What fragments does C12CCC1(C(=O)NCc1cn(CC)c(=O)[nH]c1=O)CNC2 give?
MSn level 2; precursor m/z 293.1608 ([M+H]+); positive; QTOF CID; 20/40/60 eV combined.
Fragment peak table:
mz Height
77.0386 0.030
79.0546 0.038
80.0497 0.027
81.0576 0.048
82.0290 0.022
94.0653 0.159
96.0811 0.552
110.0606 0.288
124.0761 0.092
125.0355 0.026
141.1030 0.505
153.0667 1.000
153.1027 0.024
170.0929 0.029
293.1620 0.932
